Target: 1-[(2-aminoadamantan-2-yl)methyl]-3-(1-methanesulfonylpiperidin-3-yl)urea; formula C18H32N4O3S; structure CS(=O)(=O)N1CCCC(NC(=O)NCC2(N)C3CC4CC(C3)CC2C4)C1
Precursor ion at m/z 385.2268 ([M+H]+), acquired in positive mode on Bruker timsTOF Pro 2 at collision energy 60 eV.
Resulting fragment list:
MAJOR, over 30% at m/z 164.144, 162.059.
MODERATE, 5 to 30% at m/z 147.117, 119.086, 108.012, 105.071, 91.055, 84.081.
